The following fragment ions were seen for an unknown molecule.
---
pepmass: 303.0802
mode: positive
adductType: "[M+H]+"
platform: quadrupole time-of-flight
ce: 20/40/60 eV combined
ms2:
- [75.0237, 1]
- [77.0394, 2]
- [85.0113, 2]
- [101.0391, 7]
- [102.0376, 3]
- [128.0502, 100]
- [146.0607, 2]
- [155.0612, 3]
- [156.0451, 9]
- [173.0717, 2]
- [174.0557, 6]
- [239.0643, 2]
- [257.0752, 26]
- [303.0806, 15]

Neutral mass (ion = [M+H]+): 303.0802 - 1.0073 = 302.0729 Da.
formula_candidates=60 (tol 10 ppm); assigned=C15H14N2O3S; error=+1.4 ppm; rdbe=10
Fragments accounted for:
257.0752 C14H13N2OS+, loss of formic acid (or H2O + CO) (CH2O2)
156.0451 C10H6NO+, loss of C5H9NO2S
155.0612 C10H7N2+, loss of C5H8O3S
128.0502 C9H6N+, loss of C6H9NO3S
The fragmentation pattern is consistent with O=C(NC1(C(=O)O)CCSC1)c1nccc2ccccc12, formula C15H14N2O3S.
